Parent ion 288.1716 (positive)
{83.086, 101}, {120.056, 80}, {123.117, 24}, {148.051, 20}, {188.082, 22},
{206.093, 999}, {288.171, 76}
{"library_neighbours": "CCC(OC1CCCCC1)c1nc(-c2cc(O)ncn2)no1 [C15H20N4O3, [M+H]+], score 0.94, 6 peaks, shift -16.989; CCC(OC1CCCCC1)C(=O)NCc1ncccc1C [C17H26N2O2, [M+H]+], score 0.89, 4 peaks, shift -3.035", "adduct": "[M+H]+", "formula": "C16H21N3O2", "fragments": "206.093 C10H12N3O2+, 120.056 C6H6N3+, 83.086 C6H11+", "name": "2-{5-[1-(cyclohexyloxy)propyl]-1,2,4-oxadiazol-3-yl}pyridine", "smiles": "CCC(OC1CCCCC1)c1nc(-c2ccccn2)no1", "instrument": "Bruker timsTOF Pro 2", "collision_energy": "20 eV", "ccs": "176.7"}
